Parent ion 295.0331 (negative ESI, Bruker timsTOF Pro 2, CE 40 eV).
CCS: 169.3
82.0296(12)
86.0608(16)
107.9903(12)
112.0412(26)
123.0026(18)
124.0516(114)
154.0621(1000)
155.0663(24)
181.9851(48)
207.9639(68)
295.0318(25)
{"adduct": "[M-H]-", "neutral_mass": "296.0402", "candidate_formulas": "C11H12N4O2S2 (+0.7 ppm), C10H16O6S2 (+5.2 ppm), C9H11F3N4S2 (+9.0 ppm); 68 CHNOPSFCl formulas within 10 ppm", "formula": "C11H12N4O2S2", "fragments": "207.9639 C7H2N3OS2-; 181.9851 C6H4N3S2-", "smiles": "O=C(Nc1nnc(-c2ccsc2)s1)N1CCOCC1"}
